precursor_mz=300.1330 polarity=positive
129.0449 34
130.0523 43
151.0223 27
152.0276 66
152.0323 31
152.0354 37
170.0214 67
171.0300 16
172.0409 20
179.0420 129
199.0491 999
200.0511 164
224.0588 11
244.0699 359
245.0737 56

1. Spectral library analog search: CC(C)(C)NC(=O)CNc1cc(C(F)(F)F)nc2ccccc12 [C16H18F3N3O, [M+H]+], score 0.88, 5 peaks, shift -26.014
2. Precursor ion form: [M+H]+
3. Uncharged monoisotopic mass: 299.1245
4. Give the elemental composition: C14H16F3N3O
5. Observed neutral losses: C4H8 (butene) to 244.0699
6. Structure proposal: CC(C)(C)NC(=O)CNc1ccc(C#N)c(C(F)(F)F)c1
7. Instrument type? Bruker timsTOF Pro 2
8. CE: 20/40/60 eV combined
9. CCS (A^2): 172.4
